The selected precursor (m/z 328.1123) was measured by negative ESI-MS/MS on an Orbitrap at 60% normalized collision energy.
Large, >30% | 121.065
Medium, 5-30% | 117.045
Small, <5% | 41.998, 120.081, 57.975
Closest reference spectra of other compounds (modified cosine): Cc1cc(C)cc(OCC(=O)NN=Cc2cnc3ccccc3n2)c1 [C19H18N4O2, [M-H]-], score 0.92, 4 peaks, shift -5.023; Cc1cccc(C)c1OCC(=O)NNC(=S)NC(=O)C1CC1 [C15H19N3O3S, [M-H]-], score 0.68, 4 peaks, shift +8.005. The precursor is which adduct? [M-H]-. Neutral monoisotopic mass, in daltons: 329.1198. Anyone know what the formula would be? C17H19N3O2S. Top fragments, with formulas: 121.065 C8H9O-. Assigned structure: Cc1ccc(C)c(OCC(=O)NNC(=S)Nc2ccccc2)c1. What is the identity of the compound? 2-[(2,5-dimethylphenoxy)acetyl]-N-phenylhydrazinecarbothioamide.
